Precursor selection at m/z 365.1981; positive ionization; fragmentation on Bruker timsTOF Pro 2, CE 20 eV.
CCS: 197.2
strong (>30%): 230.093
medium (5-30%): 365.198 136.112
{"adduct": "[M+H]+", "formula": "C21H24N4O2", "smiles": "CCN(CCNC(=O)c1cccc(-c2nnc(C)o2)c1)c1ccccc1C"}
